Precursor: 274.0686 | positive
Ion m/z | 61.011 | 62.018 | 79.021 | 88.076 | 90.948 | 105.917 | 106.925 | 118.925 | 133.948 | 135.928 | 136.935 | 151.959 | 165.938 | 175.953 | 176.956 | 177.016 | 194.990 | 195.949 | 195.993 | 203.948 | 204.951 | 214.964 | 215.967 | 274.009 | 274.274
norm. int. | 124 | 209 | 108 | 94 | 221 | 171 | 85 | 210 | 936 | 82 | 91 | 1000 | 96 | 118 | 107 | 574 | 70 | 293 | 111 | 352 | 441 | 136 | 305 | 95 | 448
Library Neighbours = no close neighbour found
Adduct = [M+H-H2O]+
Neutral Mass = 291.0718
Formula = C12H12F3NO4
Rdbe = 6
Instrument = Orbitrap ID-X
Collision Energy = NCE 30
